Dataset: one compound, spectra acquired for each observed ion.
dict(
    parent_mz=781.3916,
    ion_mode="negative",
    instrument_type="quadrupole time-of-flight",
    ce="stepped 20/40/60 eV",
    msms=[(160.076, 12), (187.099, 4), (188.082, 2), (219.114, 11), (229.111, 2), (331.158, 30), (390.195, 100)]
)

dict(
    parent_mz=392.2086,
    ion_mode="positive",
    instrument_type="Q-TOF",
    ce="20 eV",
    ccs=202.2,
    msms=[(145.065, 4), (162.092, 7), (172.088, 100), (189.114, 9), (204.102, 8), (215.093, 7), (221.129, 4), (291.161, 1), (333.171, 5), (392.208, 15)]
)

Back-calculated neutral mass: 391.1994 from 781.3916 as [2M-H]-; 391.2013 from 392.2086 as [M+H]+.
Formula: C22H25N5O2
Fragments: from the [M+H]+ precursor, 215.093 C11H11N4O+; 204.102 C12H14NO2+; 189.114 C10H13N4+; 172.088 C10H10N3+; 162.092 C10H12NO+
Smiles: n1[nH]c(C)nc1C(NC(=O)CC(NC(C)=O)c1ccc(C)cc1)c1ccccc1
